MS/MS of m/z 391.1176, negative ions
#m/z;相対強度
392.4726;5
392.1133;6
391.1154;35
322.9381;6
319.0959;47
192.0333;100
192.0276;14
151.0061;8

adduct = [M-H]-
candidate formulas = C18H21ClN4O4 (-0.7 ppm), C10H26FN6O3PS2 (+4.9 ppm), C13H23F3N2O6S (+5.1 ppm), C11H20N8O6S (+5.7 ppm), C22H20F4S (+6.9 ppm); 161 CHNOPSFCl formulas within 10 ppm
formula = C18H21ClN4O4
fragments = 319.0959 C15H16ClN4O2-, 192.0333 C9H7ClN3-
groups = carboxylic acid; amide; benzene ring; aryl chloride
smiles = Cc1nc(C(=O)N(CCC(=O)O)C2CCOCC2)nn1-c1ccc(Cl)cc1
instrument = Bruker timsTOF Pro 2
collision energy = stepped 20/40/60 eV
ccs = 205.5
